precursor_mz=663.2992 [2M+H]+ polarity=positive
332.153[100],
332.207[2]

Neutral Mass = 331.1467
Formula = C16H21N5OS
Fragments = 332.153 C16H22N5OS+
Instrument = Bruker timsTOF Pro 2
Collision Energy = 20 eV
Ccs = 268.9
